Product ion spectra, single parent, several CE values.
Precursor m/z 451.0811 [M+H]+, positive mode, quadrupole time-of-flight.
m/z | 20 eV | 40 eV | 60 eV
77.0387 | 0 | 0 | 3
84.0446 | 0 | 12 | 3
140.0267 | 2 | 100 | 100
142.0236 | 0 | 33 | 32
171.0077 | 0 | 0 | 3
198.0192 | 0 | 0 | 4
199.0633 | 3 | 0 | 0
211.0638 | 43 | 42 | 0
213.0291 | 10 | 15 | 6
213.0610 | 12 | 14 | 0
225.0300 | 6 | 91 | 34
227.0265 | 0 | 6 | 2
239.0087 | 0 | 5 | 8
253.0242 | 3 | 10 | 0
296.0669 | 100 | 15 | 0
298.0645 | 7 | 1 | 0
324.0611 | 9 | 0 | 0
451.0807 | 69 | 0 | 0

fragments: 225.0300 C10H7F2N2S+, 213.0291 C9H7F2N2S+, 211.0638 C10H12ClN2O+, 84.0446 C4H6NO+
formula: C20H17ClF2N4O2S
name: 2-({[(2-chlorophenyl)carbamoyl]methyl}(methyl)amino)-N-[4-(2,5-difluorophenyl)-1,3-thiazol-2-yl]acetamide
smiles: CN(CC(=O)Nc1nc(-c2cc(F)ccc2F)cs1)CC(=O)Nc1ccccc1Cl
